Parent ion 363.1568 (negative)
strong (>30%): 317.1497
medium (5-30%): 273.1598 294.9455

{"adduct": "[M+HCOO]-", "formula": "C17H22N2O4", "fragments": "317.1497 C17H21N2O4-; 273.1598 C16H21N2O2-", "groups": "carboxylic acid; amide; lactam; benzene ring", "smiles": "Cc1ccc(NC(=O)C2CC(=O)N(CC(C)C)C2)cc1C(=O)O", "instrument": "Orbitrap ID-X", "collision_energy": "20% (normalized)"}
